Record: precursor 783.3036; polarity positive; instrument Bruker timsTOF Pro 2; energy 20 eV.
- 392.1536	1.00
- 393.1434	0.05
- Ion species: [2M+H]+
- What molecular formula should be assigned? C21H21N5OS
- Top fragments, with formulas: 392.1536 C21H22N5OS+
- Degree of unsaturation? 14
